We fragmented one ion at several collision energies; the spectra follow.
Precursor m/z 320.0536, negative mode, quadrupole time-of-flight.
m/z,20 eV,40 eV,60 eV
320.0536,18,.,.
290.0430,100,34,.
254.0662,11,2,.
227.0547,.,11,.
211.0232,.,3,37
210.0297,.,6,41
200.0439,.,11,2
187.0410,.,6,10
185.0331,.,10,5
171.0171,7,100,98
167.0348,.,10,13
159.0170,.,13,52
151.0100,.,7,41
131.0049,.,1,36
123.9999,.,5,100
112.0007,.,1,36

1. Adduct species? [M-H]-
2. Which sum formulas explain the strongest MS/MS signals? 290.0430 C10H8ClF3N5-; 254.0662 C10H7F3N5-; 171.0171 C7H2F3N2-; 159.0170 C6H2F3N2-
3. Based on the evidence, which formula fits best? C11H11ClF3N5O
4. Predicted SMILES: Cn1cnnc1C(CO)Nc1ncc(C(F)(F)F)cc1Cl
